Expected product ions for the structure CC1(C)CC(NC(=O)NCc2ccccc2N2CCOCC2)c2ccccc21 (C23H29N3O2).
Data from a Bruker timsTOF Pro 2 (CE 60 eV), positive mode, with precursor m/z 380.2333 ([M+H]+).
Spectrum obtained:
91.0548   55 [C7H7+]
118.0657   100 [C8H8N+]
120.0813   61 [C8H10N+]
131.0734   39 [C9H9N+]
145.1020   46 [C11H13+]
146.0972   93 [C10H12N+]
148.1127   87 [C10H14N+]
176.1077   100 [C11H14NO+]
